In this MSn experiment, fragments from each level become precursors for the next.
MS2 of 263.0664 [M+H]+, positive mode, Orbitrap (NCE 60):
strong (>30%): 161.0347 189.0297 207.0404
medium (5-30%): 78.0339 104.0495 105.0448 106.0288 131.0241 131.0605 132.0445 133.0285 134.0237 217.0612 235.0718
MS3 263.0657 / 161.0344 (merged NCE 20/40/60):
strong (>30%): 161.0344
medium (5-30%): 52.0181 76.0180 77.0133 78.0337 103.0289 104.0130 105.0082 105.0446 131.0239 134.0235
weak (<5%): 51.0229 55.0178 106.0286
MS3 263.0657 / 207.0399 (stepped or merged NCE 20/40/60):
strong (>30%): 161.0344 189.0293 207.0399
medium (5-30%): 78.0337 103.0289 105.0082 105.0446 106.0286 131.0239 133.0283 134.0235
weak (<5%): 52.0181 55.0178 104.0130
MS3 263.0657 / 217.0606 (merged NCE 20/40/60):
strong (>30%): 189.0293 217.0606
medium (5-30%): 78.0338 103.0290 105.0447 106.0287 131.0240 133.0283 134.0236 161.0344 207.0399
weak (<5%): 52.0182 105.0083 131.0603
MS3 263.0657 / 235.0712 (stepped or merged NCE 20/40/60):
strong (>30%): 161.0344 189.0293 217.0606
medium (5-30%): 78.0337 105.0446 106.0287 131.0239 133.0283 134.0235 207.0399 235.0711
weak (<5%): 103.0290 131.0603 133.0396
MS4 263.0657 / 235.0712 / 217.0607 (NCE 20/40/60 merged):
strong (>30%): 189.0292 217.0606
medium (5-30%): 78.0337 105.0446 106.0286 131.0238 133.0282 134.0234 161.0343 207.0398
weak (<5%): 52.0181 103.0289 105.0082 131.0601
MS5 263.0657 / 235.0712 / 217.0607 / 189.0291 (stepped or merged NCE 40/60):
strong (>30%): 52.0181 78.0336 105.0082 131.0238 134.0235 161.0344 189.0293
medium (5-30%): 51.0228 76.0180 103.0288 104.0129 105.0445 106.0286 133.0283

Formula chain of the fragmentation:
C12H11N2O5+, minus C4H6O3 gives C8H5N2O2+
C12H11N2O5+, minus C3H4O gives C9H7N2O4+
C12H11N2O5+, minus CH2O2 gives C11H9N2O3+
C12H11N2O5+, minus CO gives C11H11N2O4+, minus H2O gives C11H9N2O3+, minus C2H4 gives C9H5N2O3+
formula	C12H10N2O5
smiles	CCn1nc(C(=O)O)c(=O)c2cc3c(cc21)OCO3
name	cinoxacin
